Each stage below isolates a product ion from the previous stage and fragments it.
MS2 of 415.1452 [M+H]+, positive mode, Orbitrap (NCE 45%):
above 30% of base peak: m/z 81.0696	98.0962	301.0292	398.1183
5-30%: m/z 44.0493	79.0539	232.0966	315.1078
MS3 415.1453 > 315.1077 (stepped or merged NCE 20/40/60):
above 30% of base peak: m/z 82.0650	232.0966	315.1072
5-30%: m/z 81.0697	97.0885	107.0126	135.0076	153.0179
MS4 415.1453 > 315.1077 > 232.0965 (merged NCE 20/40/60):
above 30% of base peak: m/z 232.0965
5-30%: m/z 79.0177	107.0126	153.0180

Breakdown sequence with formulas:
C17H21F6N2O3+ -(C2H5F3N)-> C15H16F3NO3+ -(C2H2F3)-> C13H14NO3+
Question: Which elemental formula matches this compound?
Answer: C17H20F6N2O3
Question: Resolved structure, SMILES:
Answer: O=C(NCC1CCCCN1)c1cc(OCC(F)(F)F)ccc1OCC(F)(F)F
Question: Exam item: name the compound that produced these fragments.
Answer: flecainide
